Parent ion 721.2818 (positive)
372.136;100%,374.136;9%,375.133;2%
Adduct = [2M+Na]+
Neutral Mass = 349.1460
Formula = C17H23N3O3S
Instrument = Bruker timsTOF Pro 2
Collision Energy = 20 eV
Ccs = 262.3
